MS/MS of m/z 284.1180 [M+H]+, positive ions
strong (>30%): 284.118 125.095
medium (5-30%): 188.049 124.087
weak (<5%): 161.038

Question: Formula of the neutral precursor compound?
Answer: C11H17N5O2S
Question: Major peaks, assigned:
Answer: 188.049 C6H10N3O2S+; 125.095 C6H11N3+; 124.087 C6H10N3+
Question: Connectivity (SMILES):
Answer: CCn1cc(S(=O)(=O)Nc2c(C)c(C)nn2C)cn1
Question: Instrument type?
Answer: Orbitrap ID-X
Question: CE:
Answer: 20% (normalized)
